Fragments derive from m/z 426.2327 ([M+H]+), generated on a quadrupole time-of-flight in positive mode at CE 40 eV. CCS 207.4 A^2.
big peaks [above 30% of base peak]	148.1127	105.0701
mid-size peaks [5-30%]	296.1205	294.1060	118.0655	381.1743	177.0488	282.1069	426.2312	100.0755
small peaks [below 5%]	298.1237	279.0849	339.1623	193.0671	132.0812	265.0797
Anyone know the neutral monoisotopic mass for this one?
425.2249
Which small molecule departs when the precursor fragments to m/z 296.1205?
C6H14N2O
Formula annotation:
C23H31N5OS
What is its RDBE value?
11
Assigned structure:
Cc1sc2nc(CN3CCOCC3)nc(NCc3ccccc3CN(C)C)c2c1C
